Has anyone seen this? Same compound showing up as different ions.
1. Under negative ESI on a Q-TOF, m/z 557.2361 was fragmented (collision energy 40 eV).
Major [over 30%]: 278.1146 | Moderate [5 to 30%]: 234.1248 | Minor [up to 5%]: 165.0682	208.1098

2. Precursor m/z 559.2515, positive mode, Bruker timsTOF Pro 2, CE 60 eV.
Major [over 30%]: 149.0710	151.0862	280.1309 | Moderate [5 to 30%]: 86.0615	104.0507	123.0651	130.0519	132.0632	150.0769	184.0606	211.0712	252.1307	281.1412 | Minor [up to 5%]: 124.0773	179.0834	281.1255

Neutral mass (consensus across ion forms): 279.1217 from 557.2361 as [2M-H]-; 279.1221 from 559.2515 as [2M+H]+
Which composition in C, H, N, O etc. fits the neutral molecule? C13H17N3O4
What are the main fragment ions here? from the [2M-H]- precursor, 278.1146 C13H16N3O4-, 234.1248 C12H16N3O2-
Report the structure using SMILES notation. CC(C)c1ncncc1C(=O)N1CCOC(C(=O)O)C1
